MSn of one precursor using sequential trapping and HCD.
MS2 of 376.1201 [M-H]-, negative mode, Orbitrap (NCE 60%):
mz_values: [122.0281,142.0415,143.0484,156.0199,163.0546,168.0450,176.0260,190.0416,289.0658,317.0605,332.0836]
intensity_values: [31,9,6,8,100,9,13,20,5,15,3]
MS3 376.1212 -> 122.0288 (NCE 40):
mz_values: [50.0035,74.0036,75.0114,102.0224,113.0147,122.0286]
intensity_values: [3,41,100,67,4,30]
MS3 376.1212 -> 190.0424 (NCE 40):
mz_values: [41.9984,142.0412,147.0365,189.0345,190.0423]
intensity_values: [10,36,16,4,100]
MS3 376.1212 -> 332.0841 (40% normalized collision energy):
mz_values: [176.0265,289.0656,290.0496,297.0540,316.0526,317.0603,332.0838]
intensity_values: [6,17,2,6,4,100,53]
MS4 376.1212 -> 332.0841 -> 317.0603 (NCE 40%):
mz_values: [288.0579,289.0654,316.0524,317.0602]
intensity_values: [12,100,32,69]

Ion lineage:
C20H15FN5O2- -(CH4N2)-> C19H11FN3O2- -(CH3)-> C18H8FN3O2-
Formula	C20H16FN5O2
Smiles	COc1ccc(C(=O)Nc2ccc(F)c(-n3nnnc3C)c2)c2ccccc12
